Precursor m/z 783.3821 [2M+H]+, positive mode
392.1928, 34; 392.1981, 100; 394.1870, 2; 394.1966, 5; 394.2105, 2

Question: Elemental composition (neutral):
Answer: C19H21N9O
Question: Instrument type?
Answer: Bruker timsTOF Pro 2
Question: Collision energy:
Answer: 20 eV
Question: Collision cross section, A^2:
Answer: 266.4
